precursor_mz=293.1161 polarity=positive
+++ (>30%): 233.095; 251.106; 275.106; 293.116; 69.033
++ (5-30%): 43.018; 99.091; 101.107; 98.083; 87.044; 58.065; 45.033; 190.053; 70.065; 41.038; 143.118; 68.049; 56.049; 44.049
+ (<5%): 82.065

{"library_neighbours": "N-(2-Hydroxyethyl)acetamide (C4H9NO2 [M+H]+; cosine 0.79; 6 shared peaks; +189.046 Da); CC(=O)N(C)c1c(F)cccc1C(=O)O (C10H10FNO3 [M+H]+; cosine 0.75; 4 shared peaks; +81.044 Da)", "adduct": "[M+H]+", "formula": "C11H20N2O5S", "fragments": "275.106 C11H19N2O4S+, 251.106 C9H19N2O4S+, 233.095 C9H17N2O3S+, 101.107 C5H13N2+, 99.091 C5H11N2+, 98.083 C5H10N2+, 69.033 C4H5O+, 43.018 C2H3O+", "smiles": "CC(=O)N1CCCN(S(=O)(=O)CCCC(=O)O)CC1", "instrument": "Orbitrap ID-X", "collision_energy": "stepped or merged NCE 20/30/60"}
